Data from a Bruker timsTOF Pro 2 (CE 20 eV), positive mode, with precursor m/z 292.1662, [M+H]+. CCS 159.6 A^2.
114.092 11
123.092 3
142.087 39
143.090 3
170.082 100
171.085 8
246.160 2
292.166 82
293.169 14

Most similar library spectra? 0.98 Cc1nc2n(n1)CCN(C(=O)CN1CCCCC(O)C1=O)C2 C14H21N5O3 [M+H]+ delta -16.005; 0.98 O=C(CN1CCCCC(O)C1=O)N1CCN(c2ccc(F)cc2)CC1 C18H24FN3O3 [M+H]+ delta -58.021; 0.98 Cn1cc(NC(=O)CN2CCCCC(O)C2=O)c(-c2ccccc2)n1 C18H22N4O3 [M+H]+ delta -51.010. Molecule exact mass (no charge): 291.1583. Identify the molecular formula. C15H21N3O3. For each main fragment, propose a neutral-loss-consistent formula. 170.082 C8H12NO3+; 142.087 C7H12NO2+; 114.092 C6H12NO+. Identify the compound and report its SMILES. O=C(CN1CCCCC(O)C1=O)NCCc1cccnc1. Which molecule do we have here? 2-(3-hydroxy-2-oxoazepan-1-yl)-N-[2-(pyridin-3-yl)ethyl]acetamide.
